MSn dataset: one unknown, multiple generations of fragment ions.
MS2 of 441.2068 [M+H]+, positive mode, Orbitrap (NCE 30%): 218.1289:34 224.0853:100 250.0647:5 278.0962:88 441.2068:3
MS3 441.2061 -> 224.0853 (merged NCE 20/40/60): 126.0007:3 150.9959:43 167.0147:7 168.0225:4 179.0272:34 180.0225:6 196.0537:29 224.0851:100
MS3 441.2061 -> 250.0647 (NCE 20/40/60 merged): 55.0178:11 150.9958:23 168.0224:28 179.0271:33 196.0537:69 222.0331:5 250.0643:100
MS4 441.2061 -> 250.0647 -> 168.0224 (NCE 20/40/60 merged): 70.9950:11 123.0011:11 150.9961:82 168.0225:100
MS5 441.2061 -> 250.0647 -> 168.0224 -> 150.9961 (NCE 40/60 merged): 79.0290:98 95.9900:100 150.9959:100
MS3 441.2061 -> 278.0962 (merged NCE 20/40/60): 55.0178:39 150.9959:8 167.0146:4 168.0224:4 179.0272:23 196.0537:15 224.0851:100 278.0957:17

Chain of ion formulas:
C22H29N6O2S+ -(C12H15N3O)-> C10H14N3OS+
C22H29N6O2S+ -(C11H17N3)-> C11H12N3O2S+
Identify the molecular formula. C22H28N6O2S. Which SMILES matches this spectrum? CCN(CC)c1nc2ccsc2c(=O)n1CCC(=O)N1CCN(c2ccccn2)CC1.
